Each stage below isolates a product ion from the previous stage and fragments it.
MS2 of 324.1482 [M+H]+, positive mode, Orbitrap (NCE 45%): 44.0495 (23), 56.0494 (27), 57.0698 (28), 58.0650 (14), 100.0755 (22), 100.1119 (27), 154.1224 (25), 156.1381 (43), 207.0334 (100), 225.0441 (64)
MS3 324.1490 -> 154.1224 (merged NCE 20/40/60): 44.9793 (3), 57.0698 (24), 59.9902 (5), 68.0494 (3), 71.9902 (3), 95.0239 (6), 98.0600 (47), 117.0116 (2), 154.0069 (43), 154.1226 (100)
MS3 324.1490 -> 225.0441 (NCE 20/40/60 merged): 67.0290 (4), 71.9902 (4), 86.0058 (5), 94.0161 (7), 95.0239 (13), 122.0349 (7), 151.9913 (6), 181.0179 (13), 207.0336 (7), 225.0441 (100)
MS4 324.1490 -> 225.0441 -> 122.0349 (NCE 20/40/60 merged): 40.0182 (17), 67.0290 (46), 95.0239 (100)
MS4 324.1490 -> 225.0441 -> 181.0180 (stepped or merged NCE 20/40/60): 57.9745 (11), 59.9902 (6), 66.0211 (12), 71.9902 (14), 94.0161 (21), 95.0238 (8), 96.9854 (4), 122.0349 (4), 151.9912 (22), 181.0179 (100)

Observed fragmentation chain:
C14H22N5O2S+ -(C5H6N4OS)-> C9H16NO+
C14H22N5O2S+ -(C6H13N)-> C8H9N4O2S+ -(C2H4O)-> C6H5N4OS+
formula: C14H21N5O2S
smiles: CC(C)CN1CCOC(CNc2nnc(-c3ccon3)s2)C1
